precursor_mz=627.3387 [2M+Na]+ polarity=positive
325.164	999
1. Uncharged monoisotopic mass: 302.1743
2. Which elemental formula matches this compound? C16H22N4O2
3. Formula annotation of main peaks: 325.164 C16H22N4NaO2+
4. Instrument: Bruker timsTOF Pro 2
5. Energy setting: stepped 20/40/60 eV
6. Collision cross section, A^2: 245.4
